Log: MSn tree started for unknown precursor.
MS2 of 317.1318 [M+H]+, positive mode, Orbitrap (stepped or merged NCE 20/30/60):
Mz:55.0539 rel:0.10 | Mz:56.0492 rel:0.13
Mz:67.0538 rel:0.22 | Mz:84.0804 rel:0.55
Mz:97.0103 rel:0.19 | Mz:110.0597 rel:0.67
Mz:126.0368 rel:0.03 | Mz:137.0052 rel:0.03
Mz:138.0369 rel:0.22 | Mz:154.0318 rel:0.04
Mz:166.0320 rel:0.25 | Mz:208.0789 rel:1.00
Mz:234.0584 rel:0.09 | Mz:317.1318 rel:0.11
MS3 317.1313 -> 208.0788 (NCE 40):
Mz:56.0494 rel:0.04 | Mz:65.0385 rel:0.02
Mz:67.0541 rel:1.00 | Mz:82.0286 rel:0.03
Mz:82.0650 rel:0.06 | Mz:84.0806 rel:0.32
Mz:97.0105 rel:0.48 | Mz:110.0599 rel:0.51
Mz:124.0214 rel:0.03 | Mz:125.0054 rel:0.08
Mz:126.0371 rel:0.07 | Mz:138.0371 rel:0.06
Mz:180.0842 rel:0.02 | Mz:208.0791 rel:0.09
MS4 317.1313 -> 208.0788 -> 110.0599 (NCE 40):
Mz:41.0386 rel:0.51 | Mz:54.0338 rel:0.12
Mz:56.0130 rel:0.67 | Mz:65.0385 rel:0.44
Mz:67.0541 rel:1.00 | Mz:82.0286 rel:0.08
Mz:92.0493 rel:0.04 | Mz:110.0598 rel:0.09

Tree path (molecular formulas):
C17H21N2O2S+ -(C6H7NO)-> C11H14NOS+ -(C5H6S)-> C6H8NO+
Determine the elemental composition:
C17H20N2O2S
In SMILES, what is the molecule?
Cc1cccc(OC2CCN(C(=O)Cc3cccs3)CC2)n1
